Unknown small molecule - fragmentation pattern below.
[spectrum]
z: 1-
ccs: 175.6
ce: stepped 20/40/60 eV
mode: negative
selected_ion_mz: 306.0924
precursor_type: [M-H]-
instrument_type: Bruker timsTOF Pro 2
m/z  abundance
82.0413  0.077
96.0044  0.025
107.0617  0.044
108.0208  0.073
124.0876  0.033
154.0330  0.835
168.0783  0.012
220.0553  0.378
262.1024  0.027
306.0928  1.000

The [M-H]- assignment implies a neutral mass of 306.0924 + 1.0073 = 307.0997 Da.
Taking C14H17N3O3S from the 46 candidates at 10 ppm (+2.0 ppm error, RDBE 8).
So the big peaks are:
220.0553 C10H10N3OS-, loss of C4H6O2
154.0330 C7H8NOS-, loss of C7H8N2O2
124.0876 C6H10N3-, loss of C8H6O3S
108.0208 C4H2N3O-, loss of C10H14O2S
107.0617 C6H7N2-, loss of C8H9NO3S
82.0413 C3H4N3-, loss of C11H12O3S
Formula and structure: C14H17N3O3S; CC(C(=O)Nc1ccn(C(C)(C)C(=O)O)n1)c1cccs1
